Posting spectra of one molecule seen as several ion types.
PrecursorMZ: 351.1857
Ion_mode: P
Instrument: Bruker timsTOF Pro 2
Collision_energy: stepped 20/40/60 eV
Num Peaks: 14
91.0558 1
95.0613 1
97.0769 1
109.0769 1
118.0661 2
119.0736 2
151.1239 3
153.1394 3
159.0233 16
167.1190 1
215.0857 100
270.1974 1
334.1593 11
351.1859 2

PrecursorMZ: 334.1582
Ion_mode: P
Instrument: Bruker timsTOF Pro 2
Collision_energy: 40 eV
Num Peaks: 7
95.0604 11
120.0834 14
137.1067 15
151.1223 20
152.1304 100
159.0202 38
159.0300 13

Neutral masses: 350.1784 from 351.1857 as [M+H]+; 350.1775 from 334.1582 as [M+H-NH3]+.
FORMULA: C17H26N4O2S
FRAGMENTS: from the [M+H]+ precursor, 334.1593 C17H24N3O2S+, 153.1394 C9H17N2+
SMILES: Cc1nn(CC(C)C)c(C)c1S(=O)(=O)NCC(N)c1ccccc1
NAME: N-(2-amino-2-phenylethyl)-3,5-dimethyl-1-(2-methylpropyl)-1H-pyrazole-4-sulfonamide
